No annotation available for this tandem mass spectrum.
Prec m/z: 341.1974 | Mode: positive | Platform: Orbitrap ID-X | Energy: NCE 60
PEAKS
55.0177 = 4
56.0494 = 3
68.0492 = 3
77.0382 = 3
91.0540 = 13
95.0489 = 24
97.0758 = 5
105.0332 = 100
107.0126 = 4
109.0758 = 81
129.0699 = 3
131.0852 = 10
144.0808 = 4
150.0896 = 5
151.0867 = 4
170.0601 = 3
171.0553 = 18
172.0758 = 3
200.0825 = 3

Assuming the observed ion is [M+H]+, M is 341.1974 - 1.0073 = 340.1901 Da.
Considering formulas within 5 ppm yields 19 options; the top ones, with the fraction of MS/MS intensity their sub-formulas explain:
C19H24N4O2 +0.6 ppm, 100%
C16H25FN4O3 -2.8 ppm, 92%
C17H29N2O3P -4.3 ppm, 89%
Fragment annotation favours C19H24N4O2, with a +0.6 ppm error and RDBE of 10.
Candidate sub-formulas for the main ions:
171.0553 C10H7N2O+, loss of C9H18N2O
109.0758 C6H9N2+, loss of C13H16N2O2
105.0332 C7H5O+, loss of C12H20N4O; benzoyl
97.0758 C5H9N2+, loss of C14H16N2O2
95.0489 C6H7O+, loss of C13H18N4O
Matched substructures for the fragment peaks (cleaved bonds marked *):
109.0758 *Cc1cnn(C)c1C
105.0332 *C(=O)c1ccccc1
97.0758 *c1cnn(C)c1C
Everything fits Cc1c(CCC(=O)N2CCN(C(=O)c3ccccc3)CC2)cnn1C, a C19H24N4O2 molecule.
